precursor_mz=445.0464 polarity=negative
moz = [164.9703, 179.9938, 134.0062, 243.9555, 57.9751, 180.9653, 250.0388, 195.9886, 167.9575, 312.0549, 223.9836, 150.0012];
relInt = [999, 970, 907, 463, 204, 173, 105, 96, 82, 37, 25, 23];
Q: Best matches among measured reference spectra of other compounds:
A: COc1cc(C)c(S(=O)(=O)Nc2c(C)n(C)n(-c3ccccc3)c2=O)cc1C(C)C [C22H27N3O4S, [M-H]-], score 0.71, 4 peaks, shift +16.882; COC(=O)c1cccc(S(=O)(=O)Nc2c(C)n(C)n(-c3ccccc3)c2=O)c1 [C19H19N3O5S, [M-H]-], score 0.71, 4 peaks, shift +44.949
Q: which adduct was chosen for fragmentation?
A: [M-H]-
Q: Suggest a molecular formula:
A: C19H18N4O3S3
Q: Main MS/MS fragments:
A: 243.9555 C8H6NO2S3-, 167.9575 C6H2NOS2-
Q: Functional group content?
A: sulfonamide, thioether, benzene ring, pyrazole, thiazole
Q: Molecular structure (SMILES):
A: CSc1nc2ccc(S(=O)(=O)Nc3c(C)n(C)n(-c4ccccc4)c3=O)cc2s1
Q: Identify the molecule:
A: N-(1,5-dimethyl-3-oxo-2-phenyl-2,3-dihydro-1H-pyrazol-4-yl)-2-(methylthio)-1,3-benzothiazole-6-sulfonamide
Q: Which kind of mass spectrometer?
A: Orbitrap ID-X
Q: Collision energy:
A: 60% (normalized)
